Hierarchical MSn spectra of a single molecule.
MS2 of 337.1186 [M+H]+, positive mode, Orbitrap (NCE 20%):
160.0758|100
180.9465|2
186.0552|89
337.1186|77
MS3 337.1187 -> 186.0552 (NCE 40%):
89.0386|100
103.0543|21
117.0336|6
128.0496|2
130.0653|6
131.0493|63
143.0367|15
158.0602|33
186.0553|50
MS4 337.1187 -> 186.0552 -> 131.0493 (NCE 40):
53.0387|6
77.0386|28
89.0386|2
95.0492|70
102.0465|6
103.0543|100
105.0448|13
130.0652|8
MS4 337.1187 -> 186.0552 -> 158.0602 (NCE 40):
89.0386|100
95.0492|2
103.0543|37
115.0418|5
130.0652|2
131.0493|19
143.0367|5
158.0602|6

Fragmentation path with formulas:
C19H17N2O4+ -(C8H9NO2)-> C11H8NO2+ -(C2HNO)-> C9H7O+
C19H17N2O4+ -(C8H9NO2)-> C11H8NO2+ -(CO)-> C10H8NO+
{"formula": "C19H16N2O4", "smiles": "Cn1cc(C(=O)Nc2ccc3c(c2)OCCO3)c2ccccc2c1=O", "name": "CeMMEC1"}
